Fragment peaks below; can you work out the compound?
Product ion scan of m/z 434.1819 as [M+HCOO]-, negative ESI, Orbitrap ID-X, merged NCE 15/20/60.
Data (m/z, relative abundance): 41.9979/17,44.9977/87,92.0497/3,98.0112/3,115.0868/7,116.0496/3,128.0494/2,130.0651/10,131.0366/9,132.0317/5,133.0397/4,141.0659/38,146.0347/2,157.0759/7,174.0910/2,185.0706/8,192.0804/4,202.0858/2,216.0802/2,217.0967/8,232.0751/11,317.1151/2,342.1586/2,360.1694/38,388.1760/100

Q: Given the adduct [M+HCOO]-, what is the neutral mass? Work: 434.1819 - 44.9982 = 389.1837 Da.
Within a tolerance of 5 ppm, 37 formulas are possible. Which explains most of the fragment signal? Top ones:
C22H23N5O2 -3.8 ppm, 73%
C13H25FN9O2P -4.1 ppm, 73%
C14H25ClFN9O -4.5 ppm, 72%
Coverage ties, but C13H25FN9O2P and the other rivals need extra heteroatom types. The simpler C22H23N5O2 is right (-3.8 ppm; RDBE 14).
Can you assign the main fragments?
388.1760 C22H22N5O2-, loss of formic acid from the adduct (CH2O2)
157.0759 C10H9N2-, loss of C13H15N3O4
130.0651 C9H8N-, loss of C14H16N4O4
116.0496 C8H6N-, loss of C15H18N4O4
41.9979 CNO-, loss of C22H24N4O3; cyanate
Thus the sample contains EiM07-17983 (C22H23N5O2), drawn as CC(C)C(C(=O)NCCc1c[nH]c2ccccc12)n1nnc2ccccc2c1=O.
